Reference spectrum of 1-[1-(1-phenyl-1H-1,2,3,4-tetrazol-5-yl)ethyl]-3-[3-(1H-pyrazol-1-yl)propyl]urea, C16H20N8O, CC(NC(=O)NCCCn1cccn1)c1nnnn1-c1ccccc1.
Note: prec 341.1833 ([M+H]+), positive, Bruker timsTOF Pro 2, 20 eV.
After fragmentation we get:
109.0766   8 "C6H9N2+"; 126.1032   2 "C6H12N3+"; 152.0825   100 "C7H10N3O+"; 190.1094   8 "C9H12N5+"
Ion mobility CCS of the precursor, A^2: 177.8
